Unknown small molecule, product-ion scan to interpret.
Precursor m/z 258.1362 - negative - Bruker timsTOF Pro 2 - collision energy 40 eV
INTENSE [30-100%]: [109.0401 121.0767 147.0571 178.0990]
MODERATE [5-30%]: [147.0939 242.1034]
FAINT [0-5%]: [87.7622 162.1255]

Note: [M-H]- assumed; M = 258.1362 + 1.0073 = 259.1435 Da.
Accurate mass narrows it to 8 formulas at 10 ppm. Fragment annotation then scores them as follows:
C13H17N5O +0.6 ppm, 99%
C10H18FN5O2 -3.8 ppm, 81%
C11H22N3O2P -5.7 ppm, 81%
C12H22ClN3O -6.4 ppm, 56%
Preferred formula C13H17N5O -- +0.6 ppm, RDBE 8, strongest fragment support.
Identify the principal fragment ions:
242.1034 C12H12N5O-, loss of CH4
178.0990 C9H12N3O-, loss of C4H4N2
147.0571 C8H7N2O-, loss of C5H9N3
121.0767 C7H9N2-, loss of C6H7N3O
109.0401 C5H5N2O-, loss of C8H11N3
Fragment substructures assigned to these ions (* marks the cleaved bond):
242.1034 *N(Cc1ncc[nH]1)C(=O)C1CCCc2nccn21
178.0990 *N(C)C(=O)C1CCCc2nccn21
147.0571 *C(=O)C1CCCc2nccn21
121.0767 *C1CCCc2nccn21
All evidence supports C13H17N5O with the connectivity CN(Cc1ncc[nH]1)C(=O)C1CCCc2nccn21.
